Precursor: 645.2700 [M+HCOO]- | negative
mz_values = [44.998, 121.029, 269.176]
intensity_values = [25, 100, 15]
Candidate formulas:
C23H47F2O13P (-0.7 ppm), C29H49Cl2F2O4P (+0.7 ppm), C36H40O8 (-0.9 ppm), C17H43F2N10O7PS (-4.1 ppm); 275 CHNOPSFCl formulas within 5 ppm
Deduce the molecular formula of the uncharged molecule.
C36H40O8
Annotate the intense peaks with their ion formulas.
121.029 C7H5O2-; 44.998 CHO2-
Inferred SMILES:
CC(=O)OC12CC(C)C(OC(=O)c3ccccc3)C1C=C(C)C(OC(=O)c1ccccc1)CC(=O)C(C)(C)C=CC(C)C2=O
Instrument:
Orbitrap ID-X
Energy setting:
NCE 60
